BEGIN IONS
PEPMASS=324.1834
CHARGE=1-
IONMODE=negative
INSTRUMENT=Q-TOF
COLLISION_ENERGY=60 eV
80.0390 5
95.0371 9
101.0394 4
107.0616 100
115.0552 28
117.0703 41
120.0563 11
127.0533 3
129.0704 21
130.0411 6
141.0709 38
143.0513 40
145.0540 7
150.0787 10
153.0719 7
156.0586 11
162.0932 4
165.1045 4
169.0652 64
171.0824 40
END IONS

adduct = [M-H]-
formula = C18H23N5O
smiles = O=C(N1CCCC(c2nnn[nH]2)C1)C1(Cc2ccccc2)CCC1
name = 1-(1-benzylcyclobutanecarbonyl)-3-(1H-1,2,3,4-tetrazol-5-yl)piperidine
